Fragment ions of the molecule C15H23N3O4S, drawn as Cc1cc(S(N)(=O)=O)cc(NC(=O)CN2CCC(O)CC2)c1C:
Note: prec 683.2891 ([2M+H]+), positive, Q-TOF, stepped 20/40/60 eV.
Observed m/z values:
moz 96.081, rel 3, ann C6H10N+ / moz 114.092, rel 20, ann C6H12NO+ / moz 254.096, rel 11, ann C11H16N3O2S+ /
moz 342.148, rel 100, ann C15H24N3O4S+
Collision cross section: 251.6
